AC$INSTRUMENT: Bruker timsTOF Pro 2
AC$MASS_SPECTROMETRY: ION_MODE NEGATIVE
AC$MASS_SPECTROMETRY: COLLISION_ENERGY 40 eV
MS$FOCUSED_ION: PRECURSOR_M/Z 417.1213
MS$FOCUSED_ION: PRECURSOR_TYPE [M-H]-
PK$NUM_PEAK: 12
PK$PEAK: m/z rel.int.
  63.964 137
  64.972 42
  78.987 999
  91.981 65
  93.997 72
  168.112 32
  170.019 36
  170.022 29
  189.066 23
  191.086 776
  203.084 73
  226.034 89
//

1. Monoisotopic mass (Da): 418.1286
2. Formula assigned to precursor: C17H20F3N4O3S-
3. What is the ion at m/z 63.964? O2S-
4. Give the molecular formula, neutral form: C17H21F3N4O3S
5. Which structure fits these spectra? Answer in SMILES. c1(-c2noc(CN3CCCCC3CNS(C)(=O)=O)n2)cccc(C(F)(F)F)c1
6. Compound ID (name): N-{[1-({3-[3-(trifluoromethyl)phenyl]-1,2,4-oxadiazol-5-yl}methyl)piperidin-2-yl]methyl}methanesulfonamide
